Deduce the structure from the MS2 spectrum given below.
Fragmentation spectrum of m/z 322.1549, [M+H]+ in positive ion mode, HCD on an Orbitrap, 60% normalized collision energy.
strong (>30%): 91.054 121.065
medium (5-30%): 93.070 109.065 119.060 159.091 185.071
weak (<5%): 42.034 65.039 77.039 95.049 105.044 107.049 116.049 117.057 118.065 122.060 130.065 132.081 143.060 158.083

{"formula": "C19H19N3O2", "smiles": "COc1ccccc1CNC(=O)c1cc(C)nn1-c1ccccc1"}
